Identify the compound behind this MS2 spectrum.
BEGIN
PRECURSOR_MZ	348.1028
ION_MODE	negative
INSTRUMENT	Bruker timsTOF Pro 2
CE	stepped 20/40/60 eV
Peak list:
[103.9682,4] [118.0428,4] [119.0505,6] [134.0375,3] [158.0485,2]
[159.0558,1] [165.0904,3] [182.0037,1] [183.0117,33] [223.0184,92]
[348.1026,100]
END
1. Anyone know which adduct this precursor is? [M-H]-
2. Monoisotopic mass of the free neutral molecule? 349.1096
3. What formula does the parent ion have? C16H18N3O4S-
4. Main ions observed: 183.0117 C8H7O3S-; 119.0505 C8H7O-
5. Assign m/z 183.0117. C8H7O3S-
6. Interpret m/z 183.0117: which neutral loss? C8H11N3O
7. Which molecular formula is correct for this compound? C16H19N3O4S
8. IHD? 9
9. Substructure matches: aniline nitrogen, sulfonamide, benzene ring
10. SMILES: C1CCCC(c2nnc(NS(=O)(=O)c3ccc4c(c3)CCO4)o2)C1
